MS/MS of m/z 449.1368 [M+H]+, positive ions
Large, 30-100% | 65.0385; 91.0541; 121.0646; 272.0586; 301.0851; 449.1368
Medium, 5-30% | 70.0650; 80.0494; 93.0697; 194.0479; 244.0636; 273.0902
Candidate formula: C24H21ClN4O3. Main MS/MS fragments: 301.0851 C15H14ClN4O+; 273.0902 C14H14ClN4+; 272.0586 C14H11ClN3O+; 244.0636 C13H11ClN3+; 121.0646 C8H9O+; 91.0541 C7H7+; 80.0494 C5H6N+; 65.0385 C5H5+. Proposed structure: COc1ccccc1CC(=O)N1CCc2c(nc3cc(-c4ccccc4Cl)[nH]n3c2=O)C1. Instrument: Orbitrap ID-X, MSn scans merged into one pseudo-MS2. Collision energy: stepped or merged NCE 20/40/45/60.
